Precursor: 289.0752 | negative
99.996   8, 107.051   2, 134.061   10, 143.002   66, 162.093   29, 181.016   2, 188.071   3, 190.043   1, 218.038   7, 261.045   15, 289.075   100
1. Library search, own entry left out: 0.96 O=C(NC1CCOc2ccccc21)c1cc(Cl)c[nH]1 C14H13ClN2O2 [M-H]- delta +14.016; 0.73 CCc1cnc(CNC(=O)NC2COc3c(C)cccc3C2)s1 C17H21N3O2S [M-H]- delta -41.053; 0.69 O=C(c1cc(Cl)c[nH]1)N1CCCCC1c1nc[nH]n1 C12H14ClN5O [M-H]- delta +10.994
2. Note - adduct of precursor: [M-H]-
3. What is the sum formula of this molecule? C15H15ClN2O2
4. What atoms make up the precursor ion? C15H14ClN2O2-
5. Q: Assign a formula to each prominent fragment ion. 261.045 C13H10ClN2O2-; 188.071 C11H10NO2-; 162.093 C10H12NO-; 143.002 C5H4ClN2O-; 134.061 C8H8NO-; 99.996 C4H3ClN-
6. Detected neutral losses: C2H4 (ethylene) to 261.045
7. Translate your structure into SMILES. O1CCC(NC(=O)c2cc(Cl)c[nH]2)c2cccc(C)c21
8. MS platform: Bruker timsTOF Pro 2
9. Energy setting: 20 eV
10. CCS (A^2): 173.5
